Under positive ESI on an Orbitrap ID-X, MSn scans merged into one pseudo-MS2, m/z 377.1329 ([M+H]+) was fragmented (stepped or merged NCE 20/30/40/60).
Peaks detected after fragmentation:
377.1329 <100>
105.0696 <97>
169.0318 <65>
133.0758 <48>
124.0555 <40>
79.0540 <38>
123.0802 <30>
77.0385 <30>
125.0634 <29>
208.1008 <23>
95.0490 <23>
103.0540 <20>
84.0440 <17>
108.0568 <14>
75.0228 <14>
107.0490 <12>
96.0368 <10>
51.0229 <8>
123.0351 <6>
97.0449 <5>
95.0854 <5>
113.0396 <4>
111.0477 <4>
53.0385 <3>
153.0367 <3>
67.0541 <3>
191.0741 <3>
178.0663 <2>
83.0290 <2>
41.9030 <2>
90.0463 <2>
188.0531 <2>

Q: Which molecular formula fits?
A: C19H21FN2O3S
Q: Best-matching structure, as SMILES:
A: Cc1ccc(S(=O)(=O)NCC2CC(=O)N(c3ccc(F)cc3)C2)cc1C
